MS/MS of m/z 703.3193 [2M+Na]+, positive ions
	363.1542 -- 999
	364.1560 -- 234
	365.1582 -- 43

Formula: C17H20N6O2. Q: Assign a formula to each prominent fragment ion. 363.1542 C17H20N6NaO2+. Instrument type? Bruker timsTOF Pro 2. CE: 40 eV. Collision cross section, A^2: 262.3.
